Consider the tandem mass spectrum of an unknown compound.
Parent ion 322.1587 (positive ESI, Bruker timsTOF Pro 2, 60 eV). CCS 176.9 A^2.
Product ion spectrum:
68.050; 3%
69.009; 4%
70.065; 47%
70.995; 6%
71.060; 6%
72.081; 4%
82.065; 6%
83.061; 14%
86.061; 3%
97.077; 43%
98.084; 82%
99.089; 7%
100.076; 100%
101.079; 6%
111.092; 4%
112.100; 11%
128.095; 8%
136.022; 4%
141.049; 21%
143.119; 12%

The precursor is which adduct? [M+H]+
What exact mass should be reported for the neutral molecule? 321.1511
Which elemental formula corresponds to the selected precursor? C16H24N3O2S+
Which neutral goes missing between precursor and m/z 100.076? C11H14N2OS
Chemical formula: C16H23N3O2S
Hydrogen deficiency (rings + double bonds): 7
Proposed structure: O=C(CN1CCN(CCO)CC1)N1CCSc2ccccc21
